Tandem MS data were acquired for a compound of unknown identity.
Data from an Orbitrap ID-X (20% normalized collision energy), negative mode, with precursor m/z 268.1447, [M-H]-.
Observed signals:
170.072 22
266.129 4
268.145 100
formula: C16H19N3O
name: (1S,2S)-2-[(2-phenylpyrimidin-4-yl)amino]cyclohexan-1-ol
smiles: OC1CCCCC1Nc1ccnc(-c2ccccc2)n1
